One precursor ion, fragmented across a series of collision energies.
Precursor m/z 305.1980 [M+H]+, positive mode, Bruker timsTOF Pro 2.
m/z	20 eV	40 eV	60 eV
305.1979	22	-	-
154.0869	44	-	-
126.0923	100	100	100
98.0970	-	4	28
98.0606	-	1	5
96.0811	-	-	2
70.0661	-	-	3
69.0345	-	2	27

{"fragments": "154.0869 C8H12NO2+; 126.0923 C7H12NO+; 98.0970 C6H12N+; 69.0345 C4H5O+", "formula": "C16H24N4O2", "smiles": "CCC(C(=O)N(C)c1cccnc1N(C)C)N1CCCC1=O", "name": "N-[2-(dimethylamino)pyridin-3-yl]-N-methyl-2-(2-oxopyrrolidin-1-yl)butanamide"}
